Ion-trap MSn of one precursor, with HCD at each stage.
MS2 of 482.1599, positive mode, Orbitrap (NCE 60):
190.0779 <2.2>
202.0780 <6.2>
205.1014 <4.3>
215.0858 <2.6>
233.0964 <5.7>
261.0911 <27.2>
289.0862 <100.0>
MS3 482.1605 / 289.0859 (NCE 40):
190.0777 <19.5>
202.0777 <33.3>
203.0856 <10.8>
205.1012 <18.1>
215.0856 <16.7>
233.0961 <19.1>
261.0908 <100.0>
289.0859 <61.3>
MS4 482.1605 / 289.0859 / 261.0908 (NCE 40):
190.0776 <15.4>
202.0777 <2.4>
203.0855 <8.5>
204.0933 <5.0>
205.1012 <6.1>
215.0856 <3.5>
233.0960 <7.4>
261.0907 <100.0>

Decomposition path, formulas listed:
C29H24NO6+, minus C10H11NO3 gives C19H13O3+, minus CO gives C18H13O2+
How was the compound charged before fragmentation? [M+H]+
Neutral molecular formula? C29H23NO6
Molecular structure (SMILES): Cc1c(CC(=O)NC(Cc2ccccc2)C(=O)O)c(=O)oc2cc3occ(-c4ccccc4)c3cc12
Name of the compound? EiM07-29223
